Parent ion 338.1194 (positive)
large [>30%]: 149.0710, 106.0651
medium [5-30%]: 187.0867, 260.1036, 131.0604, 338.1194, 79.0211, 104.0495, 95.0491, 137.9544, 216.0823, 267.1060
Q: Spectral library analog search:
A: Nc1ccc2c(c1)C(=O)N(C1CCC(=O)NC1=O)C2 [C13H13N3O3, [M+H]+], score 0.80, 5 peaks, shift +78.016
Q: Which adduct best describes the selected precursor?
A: [M+H-H2O]+
Q: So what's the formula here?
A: C20H18FNO4
Q: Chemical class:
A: Biphenyls and derivatives
Q: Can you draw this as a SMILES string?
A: C(=O)(O)C1=C(C(=O)Nc2ccc(-c3cccc(OC)c3)cc2F)CCC1
Q: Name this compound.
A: Vidofludimus
Q: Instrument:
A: Orbitrap ID-X, MSn scans merged into one pseudo-MS2
Q: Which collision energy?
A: NCE 20/40/45/60 merged
